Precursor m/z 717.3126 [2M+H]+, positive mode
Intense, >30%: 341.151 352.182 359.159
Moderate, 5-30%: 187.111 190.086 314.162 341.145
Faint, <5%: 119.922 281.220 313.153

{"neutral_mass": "358.1529", "formula": "C19H22N2O5", "smiles": "C1CC(C(=O)NC)CN(C(=O)Cc2coc3cc(C)ccc23)C1C(=O)O", "instrument": "Bruker timsTOF Pro 2", "collision_energy": "stepped 20/40/60 eV", "ccs": "245.1"}
